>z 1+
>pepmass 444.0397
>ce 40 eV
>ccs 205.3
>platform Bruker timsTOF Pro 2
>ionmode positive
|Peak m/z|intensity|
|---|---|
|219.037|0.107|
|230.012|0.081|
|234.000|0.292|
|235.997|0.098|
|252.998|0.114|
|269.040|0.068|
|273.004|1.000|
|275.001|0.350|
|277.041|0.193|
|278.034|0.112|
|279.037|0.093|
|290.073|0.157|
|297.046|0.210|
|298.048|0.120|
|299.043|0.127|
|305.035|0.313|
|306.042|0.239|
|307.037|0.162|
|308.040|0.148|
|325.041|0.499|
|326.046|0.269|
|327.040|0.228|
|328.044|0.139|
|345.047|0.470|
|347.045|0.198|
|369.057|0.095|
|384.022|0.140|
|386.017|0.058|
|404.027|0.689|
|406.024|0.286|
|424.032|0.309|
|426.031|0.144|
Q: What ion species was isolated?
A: [M+H]+
Q: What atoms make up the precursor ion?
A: C18H14ClF3N3O3S+
Q: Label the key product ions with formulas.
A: 424.032 C18H13ClF2N3O3S+; 404.027 C18H12ClFN3O3S+; 273.004 C11H5ClF3N2O+
Q: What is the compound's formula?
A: C18H13ClF3N3O3S
Q: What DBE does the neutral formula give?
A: 12
Q: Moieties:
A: amide, benzene ring, pyrazole, trifluoromethyl, aryl chloride
Q: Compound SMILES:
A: CS(=O)(=O)c1ccc(NC(=O)c2cnn(-c3ccc(Cl)cc3)c2C(F)(F)F)cc1
